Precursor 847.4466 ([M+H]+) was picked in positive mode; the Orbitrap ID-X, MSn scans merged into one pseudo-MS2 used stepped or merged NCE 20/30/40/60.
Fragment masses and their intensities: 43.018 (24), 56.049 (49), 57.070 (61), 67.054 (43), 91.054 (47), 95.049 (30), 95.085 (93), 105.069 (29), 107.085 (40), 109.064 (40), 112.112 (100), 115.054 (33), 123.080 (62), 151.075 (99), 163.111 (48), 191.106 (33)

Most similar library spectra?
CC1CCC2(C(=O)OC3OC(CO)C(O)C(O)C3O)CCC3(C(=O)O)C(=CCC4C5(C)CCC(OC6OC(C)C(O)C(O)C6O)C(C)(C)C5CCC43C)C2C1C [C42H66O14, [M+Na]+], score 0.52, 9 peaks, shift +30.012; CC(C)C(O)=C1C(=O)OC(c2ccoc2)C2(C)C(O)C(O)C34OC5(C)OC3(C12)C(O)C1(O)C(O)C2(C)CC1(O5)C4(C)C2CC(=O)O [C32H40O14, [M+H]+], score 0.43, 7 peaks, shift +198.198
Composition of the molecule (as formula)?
C46H62N4O11
Peaks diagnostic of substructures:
57.070 = butyl cation
Translate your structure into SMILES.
N1C2=C3NC(=O)C(C)=CC=CC(C)C(O)C(C)C(O)C(C)C(OC(C)=O)C(C)C(OC)C=COC4(C)Oc5c(C)c(O)c(c(c5C4=O)C2=NC12CCN(CC(C)C)CC2)C3=O
Common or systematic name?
Rifabutin
